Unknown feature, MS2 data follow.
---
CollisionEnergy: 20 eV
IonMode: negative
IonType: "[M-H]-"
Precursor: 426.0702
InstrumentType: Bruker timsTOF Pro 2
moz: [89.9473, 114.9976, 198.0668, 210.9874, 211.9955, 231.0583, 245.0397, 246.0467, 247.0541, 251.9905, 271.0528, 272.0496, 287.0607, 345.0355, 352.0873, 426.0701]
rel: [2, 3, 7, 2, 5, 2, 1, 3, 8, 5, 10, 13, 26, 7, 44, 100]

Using [M-H]-, the arithmetic 426.0702 + 1.0073 gives 427.0775 Da for M.
Got 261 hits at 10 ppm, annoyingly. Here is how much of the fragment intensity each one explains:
C17H11F2N9OS -0.1 ppm, 99%
C19H17N5O3S2 +0.5 ppm, 100%
C12H23ClN7O2PS2 -1.4 ppm, 100%
Parsimony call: C19H17N5O3S2 (+0.5 ppm, RDBE 14) beats C12H23ClN7O2PS2, which covers the fragments equally but needs more heteroatom kinds.
With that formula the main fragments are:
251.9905 C9H6N3O2S2-, loss of C10H10N2O
247.0541 C12H11N2O2S-, loss of C7H5N3OS
211.9955 C7H6N3OS2-, loss of C12H10N2O2
Substructure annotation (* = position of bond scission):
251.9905 *C(=O)CSc1nnc(NCc2ccco2)s1
247.0541 *SCC(=O)Nc1cc(-c2ccc(C)cc2)no1
211.9955 *Sc1nnc(NCc2ccco2)s1
Final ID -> Cc1ccc(-c2cc(NC(=O)CSc3nnc(NCc4ccco4)s3)on2)cc1 | C19H17N5O3S2
